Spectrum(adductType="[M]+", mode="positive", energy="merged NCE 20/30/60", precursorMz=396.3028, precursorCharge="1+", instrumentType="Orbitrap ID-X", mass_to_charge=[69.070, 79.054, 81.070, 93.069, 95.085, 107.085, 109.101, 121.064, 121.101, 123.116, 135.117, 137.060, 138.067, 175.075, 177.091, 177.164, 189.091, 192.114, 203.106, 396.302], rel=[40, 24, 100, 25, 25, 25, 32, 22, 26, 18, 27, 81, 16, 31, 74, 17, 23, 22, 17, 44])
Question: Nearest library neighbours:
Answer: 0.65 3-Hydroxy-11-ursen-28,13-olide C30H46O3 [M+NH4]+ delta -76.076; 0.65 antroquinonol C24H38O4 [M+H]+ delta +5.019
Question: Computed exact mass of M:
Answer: 396.3028
Question: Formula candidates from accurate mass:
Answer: C27H40O2 (+1.3 ppm), C24H41FO3 (-1.6 ppm), C17H41FN6OS (-3.3 ppm), C21H42F2O4 (-4.5 ppm); 11 CHNOPSFCl formulas within 5 ppm
Question: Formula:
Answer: C27H40O2
Question: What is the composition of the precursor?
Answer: C27H40O2+
Question: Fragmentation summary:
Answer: 177.091 C11H13O2+, 137.060 C8H9O2+, 109.101 C8H13+, 81.070 C6H9+, 69.070 C5H9+
Question: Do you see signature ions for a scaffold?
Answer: 69.070 = prenyl cation
Question: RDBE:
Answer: 8
Question: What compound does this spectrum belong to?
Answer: delta-Tocotrienol
Question: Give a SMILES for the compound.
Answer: Oc1cc(C)c2c(c1)CCC(C)(CCC=C(C)CCC=C(C)CCC=C(C)C)O2
Question: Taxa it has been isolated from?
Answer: Oryza sativa, Garcinia multiflora and others
